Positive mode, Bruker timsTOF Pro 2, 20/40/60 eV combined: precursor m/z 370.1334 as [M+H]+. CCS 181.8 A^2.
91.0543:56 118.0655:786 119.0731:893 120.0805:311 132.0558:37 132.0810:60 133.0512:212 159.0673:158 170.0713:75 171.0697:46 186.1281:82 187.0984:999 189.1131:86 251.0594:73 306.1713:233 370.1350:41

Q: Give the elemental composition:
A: C18H19N5O2S
Q: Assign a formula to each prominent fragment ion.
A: 189.1131 C10H13N4+; 187.0984 C10H11N4+; 170.0713 C10H8N3+; 159.0673 C8H7N4+; 133.0512 C6H5N4+; 120.0805 C8H10N+; 119.0731 C8H9N+; 118.0655 C8H8N+
Q: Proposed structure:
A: N#Cc1nccnc1N1CCCC(S(=O)(=O)N2CCc3ccccc32)C1
